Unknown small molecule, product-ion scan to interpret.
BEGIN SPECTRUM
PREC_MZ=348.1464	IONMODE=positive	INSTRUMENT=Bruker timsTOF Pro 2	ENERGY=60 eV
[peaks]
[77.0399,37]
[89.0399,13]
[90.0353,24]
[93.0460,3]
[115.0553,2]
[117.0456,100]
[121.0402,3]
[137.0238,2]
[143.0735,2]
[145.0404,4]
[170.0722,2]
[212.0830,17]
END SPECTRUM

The [M+H]+ assignment implies a neutral mass of 348.1464 - 1.0073 = 347.1391 Da.
Formula: C19H17N5O2, +2.6 ppm, RDBE 14 (one of 63 candidates at 10 ppm).
So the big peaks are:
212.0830 C12H10N3O+, loss of C7H8N2O
145.0404 C8H5N2O+, loss of C11H13N3O
121.0402 C6H5N2O+, loss of C13H13N3O
117.0456 C7H5N2+, loss of C12H13N3O2
90.0353 C6H4N+, loss of C13H14N4O2
77.0399 C6H5+, loss of C13H13N5O2; phenyl
The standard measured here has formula C19H17N5O2 and structure O=C(c1nc(C2CC2)n(-c2ccccc2)n1)N1CCOc2ncccc21.
Positional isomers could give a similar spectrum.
